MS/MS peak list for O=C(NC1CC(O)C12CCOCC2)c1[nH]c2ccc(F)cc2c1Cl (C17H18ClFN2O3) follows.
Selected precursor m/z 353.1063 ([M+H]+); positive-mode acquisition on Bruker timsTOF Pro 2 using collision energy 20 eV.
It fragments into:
peak_list = [
    (79.055,3),
    (93.070,9,"C7H9+"),
    (95.086,4,"C7H11+"),
    (105.070,20,"C8H9+"),
    (122.097,10,"C8H12N+"),
    (123.081,55,"C8H11O+"),
    (140.107,87,"C8H14NO+"),
    (158.118,2,"C8H16NO2+"),
    (166.087,6,"C9H12NO2+"),
    (170.017,4,"C8H6ClFN+"),
    (195.997,80,"C9H4ClFNO+"),
    (213.023,55,"C9H7ClFN2O+"),
    (225.023,19,"C10H7ClFN2O+"),
    (305.086,11,"C16H15ClFN2O+"),
    (335.096,51,"C17H17ClFN2O2+"),
    (353.107,100,"C17H19ClFN2O3+")
]
CCS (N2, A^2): 178.2
